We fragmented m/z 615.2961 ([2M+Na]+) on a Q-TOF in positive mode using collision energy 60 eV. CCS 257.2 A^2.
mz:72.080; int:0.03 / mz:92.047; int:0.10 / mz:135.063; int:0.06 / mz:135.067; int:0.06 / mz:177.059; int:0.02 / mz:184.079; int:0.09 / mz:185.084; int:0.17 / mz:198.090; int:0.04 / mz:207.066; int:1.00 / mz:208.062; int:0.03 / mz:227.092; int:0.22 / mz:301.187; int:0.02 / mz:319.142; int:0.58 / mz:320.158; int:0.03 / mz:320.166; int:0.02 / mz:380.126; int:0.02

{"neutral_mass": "296.1525", "formula": "C18H20N2O2", "fragments": "319.142 C18H20N2NaO2+; 198.090 C13H12NO+; 92.047 C4H7NNa+", "smiles": "O=C(COc1ccc(Nc2ccccc2)cc1)N1CCCC1"}
